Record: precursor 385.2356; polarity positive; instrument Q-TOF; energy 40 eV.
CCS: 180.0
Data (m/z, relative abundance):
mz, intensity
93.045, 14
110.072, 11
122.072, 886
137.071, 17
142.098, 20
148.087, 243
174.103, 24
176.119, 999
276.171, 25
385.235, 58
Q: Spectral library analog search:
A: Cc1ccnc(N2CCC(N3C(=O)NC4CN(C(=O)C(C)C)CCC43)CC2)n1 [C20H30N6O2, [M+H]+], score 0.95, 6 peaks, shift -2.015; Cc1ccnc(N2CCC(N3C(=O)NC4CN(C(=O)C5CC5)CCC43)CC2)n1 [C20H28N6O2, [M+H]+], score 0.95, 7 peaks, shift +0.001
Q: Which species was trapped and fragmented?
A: [M+H]+
Q: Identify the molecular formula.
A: C20H28N6O2
Q: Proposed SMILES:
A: C1CC(N2C(=O)NC3CN(C(=O)C4CC4)CCC32)CCN1c1ncc(C)cn1
Q: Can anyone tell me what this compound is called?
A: 5-cyclopropanecarbonyl-1-[1-(5-methylpyrimidin-2-yl)piperidin-4-yl]-octahydro-1H-imidazo[4,5-c]pyridin-2-one
